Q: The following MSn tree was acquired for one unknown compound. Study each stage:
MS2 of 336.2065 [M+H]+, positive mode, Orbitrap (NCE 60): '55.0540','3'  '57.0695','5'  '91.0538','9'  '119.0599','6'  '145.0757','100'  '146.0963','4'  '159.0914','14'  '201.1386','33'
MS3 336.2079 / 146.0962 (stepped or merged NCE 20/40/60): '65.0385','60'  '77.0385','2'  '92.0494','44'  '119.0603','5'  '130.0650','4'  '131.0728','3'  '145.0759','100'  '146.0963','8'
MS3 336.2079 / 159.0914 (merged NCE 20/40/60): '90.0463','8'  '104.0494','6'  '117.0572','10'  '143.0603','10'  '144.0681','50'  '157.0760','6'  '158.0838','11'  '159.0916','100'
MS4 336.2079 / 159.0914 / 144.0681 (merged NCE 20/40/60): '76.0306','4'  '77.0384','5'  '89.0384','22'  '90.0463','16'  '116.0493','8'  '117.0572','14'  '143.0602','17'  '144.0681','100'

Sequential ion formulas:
C21H26N3O+, minus C11H14N2O gives C10H12N+
C21H26N3O+, minus C11H15NO gives C10H11N2+, minus CH3 gives C9H8N2+
Suggest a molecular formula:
C21H25N3O
Output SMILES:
CC(C)Cn1c(C(C)NC(=O)Cc2ccccc2)nc2ccccc21
